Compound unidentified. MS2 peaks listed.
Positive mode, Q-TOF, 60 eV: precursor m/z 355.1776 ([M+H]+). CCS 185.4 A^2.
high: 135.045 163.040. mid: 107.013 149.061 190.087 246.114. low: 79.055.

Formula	C19H22N4O3
Smiles	O=C(c1ccc2c(c1)OCCO2)N1CCCC1Cn1cc(C2CC2)nn1
